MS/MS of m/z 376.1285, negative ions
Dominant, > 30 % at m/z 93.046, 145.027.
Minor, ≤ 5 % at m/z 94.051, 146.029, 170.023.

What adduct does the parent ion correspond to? [M-H]-
What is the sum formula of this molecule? C19H18F3N3O2
Structure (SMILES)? O=C(Nc1cccnc1)C1CCN(C(=O)c2ccc(C(F)(F)F)cc2)CC1
Instrument: Bruker timsTOF Pro 2
Collision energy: 60 eV
CCS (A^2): 193.0
